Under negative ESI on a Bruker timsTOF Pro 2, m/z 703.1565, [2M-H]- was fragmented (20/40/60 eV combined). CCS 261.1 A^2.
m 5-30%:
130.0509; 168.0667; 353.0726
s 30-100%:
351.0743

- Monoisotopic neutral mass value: 352.0826
- Formula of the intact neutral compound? C16H17ClN2O5
- Translate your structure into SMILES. O=C(O)C1CN(C(=O)C2CC(=O)N(c3ccccc3Cl)C2)CCO1
